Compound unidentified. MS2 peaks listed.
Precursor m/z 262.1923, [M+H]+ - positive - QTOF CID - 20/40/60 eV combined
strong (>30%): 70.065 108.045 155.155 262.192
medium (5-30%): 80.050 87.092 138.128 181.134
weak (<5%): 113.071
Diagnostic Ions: 70.065 = pyrrolinium (proline/pyrrolidine immonium)
Formula: C15H23N3O
Groups: amide; tertiary amine; pyrrolidine
Smiles: Cc1cc[nH]c1C(=O)NC1CCN(C2CCCC2)C1
